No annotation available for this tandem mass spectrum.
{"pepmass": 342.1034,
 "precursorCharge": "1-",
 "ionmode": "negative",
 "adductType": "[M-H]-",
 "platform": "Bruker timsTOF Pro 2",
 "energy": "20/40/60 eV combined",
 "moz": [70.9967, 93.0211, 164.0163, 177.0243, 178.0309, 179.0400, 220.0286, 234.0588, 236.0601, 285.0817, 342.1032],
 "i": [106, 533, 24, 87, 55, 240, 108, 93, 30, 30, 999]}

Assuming [M-H]-, what neutral mass results? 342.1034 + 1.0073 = 343.1107 Da.
Taking C16H17N5O2S from the 69 candidates at 10 ppm (+1.1 ppm error, RDBE 11).
Taking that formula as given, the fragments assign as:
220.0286 C8H6N5OS-, loss of C8H10O
177.0243 C7H5N4S-, loss of C9H11NO2
All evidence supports C16H17N5O2S with the connectivity COc1cccc(CN(C)C(=O)c2sc(-c3nnc[nH]3)nc2C)c1.
